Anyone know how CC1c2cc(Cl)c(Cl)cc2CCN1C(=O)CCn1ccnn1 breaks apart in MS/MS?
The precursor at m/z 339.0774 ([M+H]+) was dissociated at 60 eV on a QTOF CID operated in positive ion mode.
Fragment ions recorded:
# M/Z|Abundance %|annotation
127.055|12|C10H7+
128.062|28|C10H8+
129.070|100|C10H9+
149.016|3|C9H6Cl+
158.977|13|C7H5Cl2+
162.020|3|
163.031|10|C10H8Cl+
164.039|32|C10H9Cl+
197.987|3|C9H6Cl2N+
199.006|4|
200.004|3|C9H8Cl2N+
CCS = 183.7
